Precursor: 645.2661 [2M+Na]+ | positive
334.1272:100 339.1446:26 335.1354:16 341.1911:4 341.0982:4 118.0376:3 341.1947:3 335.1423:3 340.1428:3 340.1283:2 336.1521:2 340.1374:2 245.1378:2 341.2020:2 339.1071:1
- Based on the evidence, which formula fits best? C16H17N5O2
- What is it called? 3-(5-phenyl-1,3-oxazol-2-yl)-N-[1-(1H-1,2,4-triazol-3-yl)ethyl]propanamide
- Translate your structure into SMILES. CC(NC(=O)CCc1ncc(-c2ccccc2)o1)c1nc[nH]n1
- Which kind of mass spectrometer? Bruker timsTOF Pro 2
- Energy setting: 60 eV
- Collision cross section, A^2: 247.4
